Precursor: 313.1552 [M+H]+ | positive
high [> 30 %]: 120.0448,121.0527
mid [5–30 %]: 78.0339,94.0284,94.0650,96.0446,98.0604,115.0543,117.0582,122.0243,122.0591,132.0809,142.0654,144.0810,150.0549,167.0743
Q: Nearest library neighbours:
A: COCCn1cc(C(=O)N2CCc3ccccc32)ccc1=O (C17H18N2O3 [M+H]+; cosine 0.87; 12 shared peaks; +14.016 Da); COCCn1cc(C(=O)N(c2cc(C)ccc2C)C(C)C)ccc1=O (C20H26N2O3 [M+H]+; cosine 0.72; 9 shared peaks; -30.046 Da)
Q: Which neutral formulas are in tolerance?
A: C18H20N2O3 (+1.7 ppm), C16H17FN6 (-6.2 ppm), C10H25ClN6OS (-6.4 ppm), C12H25ClN2O5 (+8.7 ppm); 37 CHNOPSFCl formulas within 10 ppm
Q: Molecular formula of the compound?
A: C18H20N2O3
Q: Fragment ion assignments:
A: 150.0549 C8H8NO2+, 122.0243 C6H4NO2+, 121.0527 C7H7NO+, 120.0448 C7H6NO+, 78.0339 C5H4N+
Q: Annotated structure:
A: COCCn1cc(C(=O)N2c3ccccc3CC2C)ccc1=O
Q: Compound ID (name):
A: 1-(2-methoxyethyl)-5-(2-methyl-2,3-dihydro-1H-indole-1-carbonyl)-1,2-dihydropyridin-2-one
Q: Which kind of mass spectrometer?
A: Bruker timsTOF Pro 2
Q: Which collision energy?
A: 60 eV
Q: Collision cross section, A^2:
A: 177.6
